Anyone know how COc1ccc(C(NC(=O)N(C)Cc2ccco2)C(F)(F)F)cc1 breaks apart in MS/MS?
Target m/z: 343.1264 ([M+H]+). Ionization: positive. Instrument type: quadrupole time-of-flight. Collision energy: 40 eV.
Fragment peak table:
(189.0525 : 1.000) C9H8F3O+,(139.0560 : 0.275),(121.0655 : 0.031),(81.0338 : 0.485) C5H5O+
CCS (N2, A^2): 170.9
